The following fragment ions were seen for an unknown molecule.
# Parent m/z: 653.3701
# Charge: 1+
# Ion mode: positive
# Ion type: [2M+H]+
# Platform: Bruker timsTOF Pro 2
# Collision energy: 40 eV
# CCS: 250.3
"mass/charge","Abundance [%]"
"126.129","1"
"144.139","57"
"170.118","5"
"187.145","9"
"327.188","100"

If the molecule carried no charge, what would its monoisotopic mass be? 326.1806. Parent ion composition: C34H49F4N4O4+. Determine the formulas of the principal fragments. 327.188 C17H25F2N2O2+; 187.145 C9H19N2O2+; 170.118 C9H16NO2+; 144.139 C8H18NO+. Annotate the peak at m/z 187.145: C9H19N2O2+. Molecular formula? C17H24F2N2O2. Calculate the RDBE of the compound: 6. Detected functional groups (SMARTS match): alcohol, urea, benzene ring, piperidine, aryl fluoride. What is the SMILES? CCC1(CO)CCN(C(=O)NC(C)c2ccc(F)cc2F)CC1.
